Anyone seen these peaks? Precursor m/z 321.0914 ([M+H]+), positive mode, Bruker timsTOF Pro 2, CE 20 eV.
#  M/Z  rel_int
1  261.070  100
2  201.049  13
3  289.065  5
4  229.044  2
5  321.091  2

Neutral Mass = 320.0831
Candidate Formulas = C8H22ClN4O3PS (+0.8 ppm), C15H16N2O4S (+3.3 ppm), C8H11ClF2N10 (+5.2 ppm); 79 CHNOPSFCl formulas within 10 ppm
Formula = C15H16N2O4S
Fragments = 289.065 C14H13N2O3S+, 261.070 C13H13N2O2S+, 201.049 C11H9N2S+
Neutral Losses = CH4O (methanol) to 289.065
Smiles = COC(=O)Cc1csc(NC(=O)C(OC)c2ccccc2)n1
